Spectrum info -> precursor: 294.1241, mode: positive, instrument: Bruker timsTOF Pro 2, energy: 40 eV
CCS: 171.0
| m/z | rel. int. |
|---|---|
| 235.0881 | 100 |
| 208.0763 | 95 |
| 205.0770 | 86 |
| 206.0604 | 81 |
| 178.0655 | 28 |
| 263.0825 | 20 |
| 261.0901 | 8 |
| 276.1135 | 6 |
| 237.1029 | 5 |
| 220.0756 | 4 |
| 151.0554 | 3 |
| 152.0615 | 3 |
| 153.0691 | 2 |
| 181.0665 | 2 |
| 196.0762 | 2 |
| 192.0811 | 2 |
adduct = [M+H]+
formula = C17H15N3O2
fragments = 276.1135 C17H14N3O+; 263.0825 C16H11N2O2+; 261.0901 C16H11N3O+; 237.1029 C15H13N2O+; 235.0881 C15H11N2O+; 220.0756 C15H10NO+; 206.0604 C14H8NO+; 205.0770 C14H9N2+
smiles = CNC(=O)Cc1nc2ccc(-c3ccccc3)cc2c(=O)[nH]1
